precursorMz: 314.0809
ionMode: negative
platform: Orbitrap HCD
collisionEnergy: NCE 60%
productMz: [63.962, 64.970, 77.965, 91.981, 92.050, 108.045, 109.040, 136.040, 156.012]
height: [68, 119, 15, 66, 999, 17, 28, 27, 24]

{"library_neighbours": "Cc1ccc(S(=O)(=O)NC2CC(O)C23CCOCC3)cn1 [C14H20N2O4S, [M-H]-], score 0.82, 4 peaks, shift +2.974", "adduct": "[M-H]-", "neutral_mass": "315.0889", "formula": "C12H17N3O5S", "smiles": "C(CNS(=O)(=O)N1CCOCC1)c1cccc(C(=O)O)n1"}
